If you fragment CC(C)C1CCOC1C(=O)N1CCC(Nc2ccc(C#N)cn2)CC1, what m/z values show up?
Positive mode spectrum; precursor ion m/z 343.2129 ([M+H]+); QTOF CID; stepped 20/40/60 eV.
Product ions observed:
67.055 = 3; 69.070 = 4; 77.039 = 5; 83.086 = 39; 89.039 = 4; 95.086 = 16; 104.050 = 2; 113.097 = 96; 116.050 = 10; 128.061 = 4; 129.069 = 2; 130.066 = 3; 142.053 = 3; 144.045 = 4; 185.071 = 100; 203.130 = 10; 315.218 = 6; 325.202 = 2; 343.213 = 70
CCS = 186.5
